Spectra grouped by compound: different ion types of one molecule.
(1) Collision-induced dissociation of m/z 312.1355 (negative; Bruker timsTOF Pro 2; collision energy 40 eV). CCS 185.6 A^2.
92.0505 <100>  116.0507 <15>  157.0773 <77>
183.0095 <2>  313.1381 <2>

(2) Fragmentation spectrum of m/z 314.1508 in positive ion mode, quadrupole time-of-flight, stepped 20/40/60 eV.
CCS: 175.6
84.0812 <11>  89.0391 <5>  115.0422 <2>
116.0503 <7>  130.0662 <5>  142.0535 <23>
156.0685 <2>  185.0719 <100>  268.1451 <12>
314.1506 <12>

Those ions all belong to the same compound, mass 313.1428 from 312.1355 as [M-H]-; 313.1435 from 314.1508 as [M+H]+.
FORMULA: C17H19N3O3
FRAGMENTS: from the [M+H]+ precursor, 268.1451 C16H18N3O+, 185.0719 C11H9N2O+, 142.0535 C9H6N2+, 84.0812 C5H10N+
SMILES: Cc1cc(C(=O)N2CCCCC2C(=O)O)nn1-c1ccccc1
NAME: 1-(5-methyl-1-phenyl-1H-pyrazole-3-carbonyl)piperidine-2-carboxylic acid
